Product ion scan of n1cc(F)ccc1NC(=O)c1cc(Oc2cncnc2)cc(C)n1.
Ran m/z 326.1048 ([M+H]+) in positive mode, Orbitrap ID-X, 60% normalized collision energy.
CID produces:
abundant (above 30% of base peak): [159.055]
less abundant (5-30%): [104.049 / 114.035 / 131.060 / 158.047 / 186.066 / 204.077]
low abundance (below 5%): [53.038 / 96.024 / 113.034 / 122.060 / 132.044]
